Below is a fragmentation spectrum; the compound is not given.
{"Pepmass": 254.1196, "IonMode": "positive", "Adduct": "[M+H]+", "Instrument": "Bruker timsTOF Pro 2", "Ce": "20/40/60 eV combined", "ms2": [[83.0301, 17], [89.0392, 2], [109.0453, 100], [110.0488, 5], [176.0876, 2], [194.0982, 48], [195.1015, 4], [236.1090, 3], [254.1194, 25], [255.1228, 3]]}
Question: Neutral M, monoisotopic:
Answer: 253.1114
Question: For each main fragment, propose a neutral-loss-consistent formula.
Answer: 194.0982 C11H13FNO+, 109.0453 C7H6F+
Question: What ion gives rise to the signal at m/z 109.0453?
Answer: C7H6F+
Question: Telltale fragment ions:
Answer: 109.0453 = fluorobenzyl
Question: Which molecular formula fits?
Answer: C13H16FNO3
Question: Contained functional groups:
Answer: ester; alcohol; methoxy; tertiary amine; benzene ring; pyrrolidine; aryl fluoride
Question: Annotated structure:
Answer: C1C(O)CC(C(=O)OC)N1Cc1cccc(F)c1
